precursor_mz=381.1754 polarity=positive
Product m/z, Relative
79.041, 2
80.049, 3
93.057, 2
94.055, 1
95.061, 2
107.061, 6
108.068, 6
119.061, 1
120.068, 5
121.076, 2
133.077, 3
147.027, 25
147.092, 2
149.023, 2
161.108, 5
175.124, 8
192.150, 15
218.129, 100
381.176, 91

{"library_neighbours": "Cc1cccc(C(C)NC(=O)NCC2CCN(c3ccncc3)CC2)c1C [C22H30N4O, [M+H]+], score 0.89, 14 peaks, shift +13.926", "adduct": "[M+H]+", "formula": "C21H24N4OS", "smiles": "C1CN(c2ccncc2)CCC1CNC(=O)NCc1cc2ccccc2s1", "instrument": "Bruker timsTOF Pro 2", "collision_energy": "stepped 20/40/60 eV", "ccs": "182.3"}
